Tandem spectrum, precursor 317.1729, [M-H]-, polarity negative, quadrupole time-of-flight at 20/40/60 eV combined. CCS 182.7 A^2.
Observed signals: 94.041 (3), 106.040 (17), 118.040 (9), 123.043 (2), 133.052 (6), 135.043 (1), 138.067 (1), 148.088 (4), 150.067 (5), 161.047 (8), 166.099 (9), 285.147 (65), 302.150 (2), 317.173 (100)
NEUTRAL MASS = 318.1804
PRECURSOR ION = C15H21N6O2-
FRAGMENTS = 285.147 C14H17N6O-, 166.099 C8H12N3O-, 161.047 C7H5N4O-, 150.067 C7H8N3O-, 148.088 C8H10N3-, 133.052 C6H5N4-, 118.040 C6H4N3-, 106.040 C5H4N3-
NEUTRAL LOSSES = CH4O (methanol) to 285.147
FORMULA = C15H22N6O2
RDBE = 8
GROUPS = amide; methoxy; pyrrolidine; pyrazole
SMILES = COC1CC(c2ncn[nH]2)N(C(=O)c2cc(C(C)C)nn2C)C1
NAME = 5-[(2S,4R)-4-methoxy-1-[1-methyl-3-(propan-2-yl)-1H-pyrazole-5-carbonyl]pyrrolidin-2-yl]-1H-1,2,4-triazole
